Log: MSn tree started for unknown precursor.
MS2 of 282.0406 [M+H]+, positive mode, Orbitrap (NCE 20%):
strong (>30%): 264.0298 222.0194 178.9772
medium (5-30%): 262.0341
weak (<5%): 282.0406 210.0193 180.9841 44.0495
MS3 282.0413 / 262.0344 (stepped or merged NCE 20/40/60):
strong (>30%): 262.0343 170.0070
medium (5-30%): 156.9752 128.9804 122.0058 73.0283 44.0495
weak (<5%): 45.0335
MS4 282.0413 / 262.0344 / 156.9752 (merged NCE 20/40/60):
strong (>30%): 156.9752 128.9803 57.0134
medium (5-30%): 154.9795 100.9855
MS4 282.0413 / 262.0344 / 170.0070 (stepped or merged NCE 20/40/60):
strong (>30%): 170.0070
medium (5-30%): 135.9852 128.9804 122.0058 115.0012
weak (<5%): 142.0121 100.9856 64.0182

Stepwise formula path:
C10H11F3NO3S+, minus FH gives C10H10F2NO3S+, minus C3H5FO2 gives C7H5FNOS+
- Identify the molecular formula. C10H10F3NO3S
- Structure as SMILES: CN(CCC(=O)O)C(=O)c1ccsc1C(F)(F)F
